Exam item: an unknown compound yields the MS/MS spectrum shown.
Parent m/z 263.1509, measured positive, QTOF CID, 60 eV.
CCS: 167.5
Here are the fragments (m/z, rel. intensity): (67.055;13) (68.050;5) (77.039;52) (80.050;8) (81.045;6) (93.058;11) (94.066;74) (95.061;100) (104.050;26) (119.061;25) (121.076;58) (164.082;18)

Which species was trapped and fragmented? [M+H]+. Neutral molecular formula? C13H18N4O2. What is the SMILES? O=C(NC1CCc2[nH]cnc2C1)NC1C2COCC21.
